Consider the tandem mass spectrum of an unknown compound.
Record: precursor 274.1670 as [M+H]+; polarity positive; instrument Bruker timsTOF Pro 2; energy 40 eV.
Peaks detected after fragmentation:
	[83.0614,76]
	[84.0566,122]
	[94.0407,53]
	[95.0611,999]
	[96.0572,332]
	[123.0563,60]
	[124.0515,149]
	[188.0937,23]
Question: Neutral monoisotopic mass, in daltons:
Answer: 273.1590
Question: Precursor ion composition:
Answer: C14H20N5O+
Question: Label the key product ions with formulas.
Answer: 124.0515 C5H6N3O+, 123.0563 C6H7N2O+, 96.0572 C4H6N3+, 95.0611 C5H7N2+, 94.0407 C4H4N3+, 84.0566 C3H6N3+, 83.0614 C4H7N2+
Question: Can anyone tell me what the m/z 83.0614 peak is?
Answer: C4H7N2+
Question: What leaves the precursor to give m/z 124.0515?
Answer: C9H14N2
Question: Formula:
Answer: C14H19N5O
Question: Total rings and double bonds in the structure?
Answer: 8
Question: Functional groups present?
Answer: amide, pyrazole
Question: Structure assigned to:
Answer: N-(1-cyclopentyl-1H-pyrazol-5-yl)-2-(4-methyl-1H-pyrazol-1-yl)acetamide
Question: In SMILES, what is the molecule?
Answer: Cc1cnn(CC(=O)Nc2ccnn2C2CCCC2)c1
